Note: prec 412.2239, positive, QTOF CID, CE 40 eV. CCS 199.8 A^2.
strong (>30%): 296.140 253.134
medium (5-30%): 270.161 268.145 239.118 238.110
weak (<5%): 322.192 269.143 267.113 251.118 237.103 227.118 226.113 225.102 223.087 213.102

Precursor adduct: [M+H]+. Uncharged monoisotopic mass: 411.2158. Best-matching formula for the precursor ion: C23H30N3O4+. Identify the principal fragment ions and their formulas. 296.140 C17H18N3O2+, 270.161 C16H20N3O+, 268.145 C16H18N3O+, 253.134 C16H17N2O+, 239.118 C15H15N2O+. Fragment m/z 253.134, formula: C16H17N2O+. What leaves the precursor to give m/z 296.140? C6H12O2. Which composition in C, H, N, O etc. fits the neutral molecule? C23H29N3O4. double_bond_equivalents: 11. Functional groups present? ester; amide; methoxy; benzene ring; piperidine; pyrimidine. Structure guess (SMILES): c1(OC)ccccc1-c1ccnc(C2CCN(C(=O)C(CC)C(=O)OCC)CC2)n1.
